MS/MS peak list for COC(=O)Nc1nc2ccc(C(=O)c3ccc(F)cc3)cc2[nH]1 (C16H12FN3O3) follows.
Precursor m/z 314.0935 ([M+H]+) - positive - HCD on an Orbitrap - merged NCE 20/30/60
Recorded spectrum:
314.094:0.39 "C16H13FN3O3+", 282.068:0.80 "C15H9FN3O2+", 186.030:0.02 "C9H4N3O2+", 135.080:0.02, 123.035:0.14, 123.024:1.00 "C7H4FO+",
113.039:0.10
